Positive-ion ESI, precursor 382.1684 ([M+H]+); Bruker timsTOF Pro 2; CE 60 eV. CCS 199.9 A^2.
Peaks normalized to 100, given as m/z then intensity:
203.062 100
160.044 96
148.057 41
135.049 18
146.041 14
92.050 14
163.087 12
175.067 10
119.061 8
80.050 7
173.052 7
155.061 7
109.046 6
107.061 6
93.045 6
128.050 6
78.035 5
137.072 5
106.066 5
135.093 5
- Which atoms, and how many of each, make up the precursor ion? C20H21FN5O2+
- Going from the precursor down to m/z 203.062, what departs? C9H13N3O
- Identify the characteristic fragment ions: 109.046 = fluorobenzyl
- What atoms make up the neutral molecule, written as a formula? C20H20FN5O2
- double_bond_equivalents: 13
- Putative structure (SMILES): Cc1cc(F)ccc1-n1ccc(C(=O)Nc2ccc(N3CCOCC3)cn2)n1
